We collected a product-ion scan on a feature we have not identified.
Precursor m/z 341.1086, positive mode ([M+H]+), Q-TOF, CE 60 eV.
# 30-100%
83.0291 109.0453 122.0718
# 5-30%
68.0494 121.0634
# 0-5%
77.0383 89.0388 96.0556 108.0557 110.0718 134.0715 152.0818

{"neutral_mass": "340.1005", "formula": "C14H17FN4O3S", "groups": "sulfonamide, benzene ring, aryl fluoride", "smiles": "O1CCC(c2nnc(CNS(=O)(=O)c3cc(F)ccc3C)[nH]2)C1", "name": "5-fluoro-2-methyl-N-{[5-(oxolan-3-yl)-4H-1,2,4-triazol-3-yl]methyl}benzene-1-sulfonamide"}
